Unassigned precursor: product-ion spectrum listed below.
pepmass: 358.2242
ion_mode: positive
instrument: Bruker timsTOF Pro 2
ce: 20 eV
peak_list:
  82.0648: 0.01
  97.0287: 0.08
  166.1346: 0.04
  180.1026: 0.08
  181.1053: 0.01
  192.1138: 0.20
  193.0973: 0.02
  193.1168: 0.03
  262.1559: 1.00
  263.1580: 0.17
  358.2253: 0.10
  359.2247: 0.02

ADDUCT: [M+H]+
NEUTRAL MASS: 357.2165
PRECURSOR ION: C19H28N5O2+
FRAGMENTS: 262.1559 C14H20N3O2+, 192.1138 C10H14N3O+, 180.1026 C10H14NO2+, 166.1346 C9H16N3+, 97.0287 C5H5O2+
FORMULA: C19H27N5O2
RDBE: 9
GROUPS: amide; piperidine; pyrazole
SMILES: Cc1ccn(C2CCN(C(=O)C3CCOC3c3cnn(C)c3C)CC2)n1
